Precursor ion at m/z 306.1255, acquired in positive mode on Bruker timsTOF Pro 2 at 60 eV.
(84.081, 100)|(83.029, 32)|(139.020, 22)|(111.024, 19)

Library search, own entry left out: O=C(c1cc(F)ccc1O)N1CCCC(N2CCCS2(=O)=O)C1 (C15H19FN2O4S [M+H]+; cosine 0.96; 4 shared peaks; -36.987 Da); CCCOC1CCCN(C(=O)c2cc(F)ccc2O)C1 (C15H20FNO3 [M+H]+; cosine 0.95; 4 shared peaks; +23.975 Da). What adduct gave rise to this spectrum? [M+H]+. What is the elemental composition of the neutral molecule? C15H16FN3O3. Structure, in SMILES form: Cc1noc(C2CCCCN2C(=O)c2cc(F)ccc2O)n1.
